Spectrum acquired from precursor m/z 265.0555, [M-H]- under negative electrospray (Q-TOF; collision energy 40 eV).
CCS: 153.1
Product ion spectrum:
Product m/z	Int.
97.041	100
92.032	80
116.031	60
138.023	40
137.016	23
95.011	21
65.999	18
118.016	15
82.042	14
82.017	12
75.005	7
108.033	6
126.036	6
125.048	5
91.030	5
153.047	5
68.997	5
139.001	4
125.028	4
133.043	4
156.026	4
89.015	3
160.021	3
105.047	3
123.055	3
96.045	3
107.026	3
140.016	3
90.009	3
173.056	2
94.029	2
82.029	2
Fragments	95.011 C3H2F3-; 92.032 C3H4F2N-; 75.005 C3HF2-; 68.997 C3HO2-; 65.999 C3NO-
Formula	C8H9F3N4O3
Rdbe	5
Smiles	Cn1cc(C(=O)NC(CC(=O)O)C(F)(F)F)nn1
